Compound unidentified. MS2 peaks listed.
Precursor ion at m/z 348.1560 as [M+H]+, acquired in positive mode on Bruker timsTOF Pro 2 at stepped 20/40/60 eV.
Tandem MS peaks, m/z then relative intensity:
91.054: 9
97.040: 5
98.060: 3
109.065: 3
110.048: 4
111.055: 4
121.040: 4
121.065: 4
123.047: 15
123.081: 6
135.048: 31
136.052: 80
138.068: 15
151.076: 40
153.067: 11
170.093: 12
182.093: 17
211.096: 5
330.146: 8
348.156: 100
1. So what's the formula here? C17H21N3O5
2. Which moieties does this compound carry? amide; methoxy; benzene ring; pyrazole
3. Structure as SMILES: COc1cc(C)ccc1OCC(=O)NC1COCC1Oc1cn[nH]c1
